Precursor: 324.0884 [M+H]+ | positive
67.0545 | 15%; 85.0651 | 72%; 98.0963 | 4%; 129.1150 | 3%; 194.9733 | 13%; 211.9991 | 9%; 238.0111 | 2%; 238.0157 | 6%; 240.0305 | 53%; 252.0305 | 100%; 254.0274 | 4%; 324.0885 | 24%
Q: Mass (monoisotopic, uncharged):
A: 323.0803
Q: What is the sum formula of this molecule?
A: C13H16F3NO3S
Q: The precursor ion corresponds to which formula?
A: C13H17F3NO3S+
Q: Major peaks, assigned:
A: 252.0305 C9H9F3NO2S+, 240.0305 C8H9F3NO2S+, 194.9733 C6H2F3O2S+, 85.0651 C5H9O+, 67.0545 C5H7+
Q: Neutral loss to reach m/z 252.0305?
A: C4H8O
Q: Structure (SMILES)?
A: CCN(CC1CCOC1)S(=O)(=O)c1cc(F)c(F)cc1F
Q: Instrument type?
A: Bruker timsTOF Pro 2
Q: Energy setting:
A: 20 eV
Q: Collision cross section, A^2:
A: 159.2
